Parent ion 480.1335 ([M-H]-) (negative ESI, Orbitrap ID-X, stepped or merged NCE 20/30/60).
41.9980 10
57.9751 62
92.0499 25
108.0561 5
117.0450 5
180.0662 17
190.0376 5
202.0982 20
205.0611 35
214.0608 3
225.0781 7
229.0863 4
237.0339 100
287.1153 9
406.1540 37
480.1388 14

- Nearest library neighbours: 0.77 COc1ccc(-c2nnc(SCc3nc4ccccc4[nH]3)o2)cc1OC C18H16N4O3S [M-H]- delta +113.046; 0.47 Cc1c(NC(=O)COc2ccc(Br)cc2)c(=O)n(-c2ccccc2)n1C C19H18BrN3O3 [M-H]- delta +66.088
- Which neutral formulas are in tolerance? C19H29Cl2F4NO4 (-0.4 ppm), C26H19F4N3O2 (-1.2 ppm), C23H23N5O5S (-2.5 ppm), C23H20F5N3O3 (-3.5 ppm); 165 CHNOPSFCl formulas within 5 ppm
- Which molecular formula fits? C23H23N5O5S
- Structural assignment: COc1ccc(-c2nnc(SCC(=O)Nc3c(C)n(C)n(-c4ccccc4)c3=O)o2)cc1OC
